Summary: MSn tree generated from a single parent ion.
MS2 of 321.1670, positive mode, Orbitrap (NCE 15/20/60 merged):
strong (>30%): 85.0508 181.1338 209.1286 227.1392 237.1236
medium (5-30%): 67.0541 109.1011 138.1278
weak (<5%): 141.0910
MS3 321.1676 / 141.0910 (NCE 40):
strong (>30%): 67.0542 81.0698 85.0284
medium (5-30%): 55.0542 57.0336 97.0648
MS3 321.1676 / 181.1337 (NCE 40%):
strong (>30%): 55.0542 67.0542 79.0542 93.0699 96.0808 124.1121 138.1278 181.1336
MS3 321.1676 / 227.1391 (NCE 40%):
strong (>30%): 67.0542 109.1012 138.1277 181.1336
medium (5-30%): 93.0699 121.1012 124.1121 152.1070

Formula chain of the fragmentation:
C14H21N6O3+, minus C4H4N4O2 gives C10H17N2O+
ADDUCT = [M+H]+
FORMULA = C14H20N6O3
SMILES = CCC1CCC2(CC1)NC(=O)N(CC(=O)Nc1ncn[nH]1)C2=O
